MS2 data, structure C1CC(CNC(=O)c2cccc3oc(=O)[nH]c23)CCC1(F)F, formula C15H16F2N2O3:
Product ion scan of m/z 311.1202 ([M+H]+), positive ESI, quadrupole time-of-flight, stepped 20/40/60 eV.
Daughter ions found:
ion 93.0723: 3; ion 106.0303: 26; ion 113.0746: 4 [C7H10F+]; ion 130.1049: 15 [C7H13FN+]; ion 134.0260: 6; ion 162.0192: 100 [C8H4NO3+]; ion 162.1040: 3; ion 163.0357: 3; ion 291.1148: 32 [C15H16FN2O3+]; ion 311.1209: 18 [C15H17F2N2O3+]
